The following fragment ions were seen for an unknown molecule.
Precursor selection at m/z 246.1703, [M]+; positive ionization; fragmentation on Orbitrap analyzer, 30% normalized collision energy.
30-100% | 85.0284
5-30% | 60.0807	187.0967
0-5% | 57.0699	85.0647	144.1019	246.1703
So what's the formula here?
C12H24NO4+
Title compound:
Valerylcarnitine
Propose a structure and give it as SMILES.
CCCCC(=O)OC(CC(=O)O)C[N+](C)(C)C
